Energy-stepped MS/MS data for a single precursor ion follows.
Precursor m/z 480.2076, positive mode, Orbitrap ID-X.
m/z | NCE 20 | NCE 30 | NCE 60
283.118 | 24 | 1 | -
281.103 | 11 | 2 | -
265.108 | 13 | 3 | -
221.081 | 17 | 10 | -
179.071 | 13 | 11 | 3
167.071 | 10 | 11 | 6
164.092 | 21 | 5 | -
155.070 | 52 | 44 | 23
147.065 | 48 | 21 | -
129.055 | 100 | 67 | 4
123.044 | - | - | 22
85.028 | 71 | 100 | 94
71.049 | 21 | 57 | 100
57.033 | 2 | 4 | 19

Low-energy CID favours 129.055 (C6H9O3+), whereas high-energy CID favours 71.049 (C4H7O+).
Which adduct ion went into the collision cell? [M+NH4]+. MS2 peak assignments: 283.118 C14H19O6+, 281.103 C14H17O6+, 265.108 C14H17O5+, 221.081 C12H13O4+, 179.071 C10H11O3+, 167.071 C9H11O3+, 155.070 C8H11O3+, 147.065 C6H11O4+. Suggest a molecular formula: C20H30O12. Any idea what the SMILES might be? COc1ccc(OC2OC(COC3OC(C)C(O)C(O)C3O)C(O)C(O)C2O)cc1OC.
